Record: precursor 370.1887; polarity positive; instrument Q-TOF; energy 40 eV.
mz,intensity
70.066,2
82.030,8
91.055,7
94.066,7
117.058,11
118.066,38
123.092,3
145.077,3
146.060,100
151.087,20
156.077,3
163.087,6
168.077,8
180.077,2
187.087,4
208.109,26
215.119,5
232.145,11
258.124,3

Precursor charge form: [M+H]+
What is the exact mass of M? 369.1801
What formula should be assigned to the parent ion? C19H24N5O3+
Assign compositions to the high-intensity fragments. 208.109 C10H14N3O2+; 146.060 C9H8NO+; 118.066 C8H8N+
Give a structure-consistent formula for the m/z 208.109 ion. C10H14N3O2+
Fragment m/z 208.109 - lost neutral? C9H10N2O
Elemental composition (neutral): C19H23N5O3
Ring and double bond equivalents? 11
Groups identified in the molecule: amide, aniline nitrogen, pyridine, pyrrolidine, pyrimidine
Structure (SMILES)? Cn1c(N2CCC(NC(=O)c3cccnc3C3CC3)C2)cc(=O)n(C)c1=O
